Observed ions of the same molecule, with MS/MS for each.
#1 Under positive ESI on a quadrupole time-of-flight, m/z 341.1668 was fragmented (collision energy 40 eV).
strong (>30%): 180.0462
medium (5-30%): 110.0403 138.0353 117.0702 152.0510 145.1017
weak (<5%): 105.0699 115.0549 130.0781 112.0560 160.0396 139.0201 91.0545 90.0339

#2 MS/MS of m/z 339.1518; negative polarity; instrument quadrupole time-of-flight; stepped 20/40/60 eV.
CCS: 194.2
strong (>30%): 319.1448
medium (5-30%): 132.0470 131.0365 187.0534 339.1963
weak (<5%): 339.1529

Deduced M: 340.1595 from 341.1668 as [M+H]+, 340.1591 from 339.1518 as [M-H]-.
{"formula": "C20H21FN2O2", "fragments": "from the [M-H]- precursor, 319.1448 C20H19N2O2-, 131.0365 C8H5NO-", "smiles": "CC(=O)Nc1cc(C(=O)NCC2(c3ccccc3C)CC2)ccc1F"}
